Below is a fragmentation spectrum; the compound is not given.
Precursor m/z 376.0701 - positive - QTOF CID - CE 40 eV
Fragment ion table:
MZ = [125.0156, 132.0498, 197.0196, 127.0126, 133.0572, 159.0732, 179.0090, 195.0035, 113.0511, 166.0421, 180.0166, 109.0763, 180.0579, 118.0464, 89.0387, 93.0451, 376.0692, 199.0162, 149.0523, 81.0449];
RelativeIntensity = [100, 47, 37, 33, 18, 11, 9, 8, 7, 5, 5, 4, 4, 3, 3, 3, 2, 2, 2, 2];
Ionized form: [M+H]+. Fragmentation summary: 195.0035 C5H5F2N2O2S+; 133.0572 C5H7F2N2+; 113.0511 C5H6FN2+. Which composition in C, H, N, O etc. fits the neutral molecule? C15H16ClF2N3O2S. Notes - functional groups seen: sulfonamide, benzene ring, pyrazole, aryl chloride. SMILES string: O=S(=O)(c1cnn(CC(F)F)c1)N(Cc1ccc(Cl)cc1)C1CC1.
